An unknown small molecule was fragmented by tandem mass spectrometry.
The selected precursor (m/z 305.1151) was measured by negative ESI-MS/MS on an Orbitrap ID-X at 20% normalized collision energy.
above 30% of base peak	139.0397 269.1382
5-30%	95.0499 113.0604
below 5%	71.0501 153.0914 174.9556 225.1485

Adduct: [M+Cl]-
Formula: C14H22O5
Smiles: Cc1c(O)cc(CC(O)C(C)C(O)C(C)C)oc1=O
